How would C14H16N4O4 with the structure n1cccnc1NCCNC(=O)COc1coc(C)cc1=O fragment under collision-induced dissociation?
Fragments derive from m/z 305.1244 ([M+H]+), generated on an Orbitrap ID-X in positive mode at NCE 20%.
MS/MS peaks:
122.0711 = 6 <C6H8N3+>
139.0387 = 15 <C7H7O3+>
161.0820 = 25 <C8H9N4+>
167.0337 = 81 <C8H7O4+>
210.0759 = 11 <C10H12NO4+>
287.1138 = 100 <C14H15N4O3+>
305.1241 = 21 <C14H17N4O4+>
